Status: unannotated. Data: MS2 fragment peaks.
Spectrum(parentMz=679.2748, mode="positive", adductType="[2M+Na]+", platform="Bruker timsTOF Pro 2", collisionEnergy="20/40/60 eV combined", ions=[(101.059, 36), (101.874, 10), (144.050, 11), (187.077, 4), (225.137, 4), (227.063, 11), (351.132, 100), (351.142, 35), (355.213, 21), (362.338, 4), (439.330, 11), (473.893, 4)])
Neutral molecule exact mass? 328.1423
State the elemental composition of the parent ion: C36H40N4NaO8+
Product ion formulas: 351.132 C18H20N2NaO4+
Give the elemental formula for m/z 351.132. C18H20N2NaO4+
Chemical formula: C18H20N2O4
Q: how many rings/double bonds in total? 10
Does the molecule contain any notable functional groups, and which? amide; methoxy; benzene ring
Structure, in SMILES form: CNC(=O)c1cc(OC)ccc1NC(=O)c1ccccc1COC
Molecule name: 5-methoxy-2-[2-(methoxymethyl)benzamido]-N-methylbenzamide
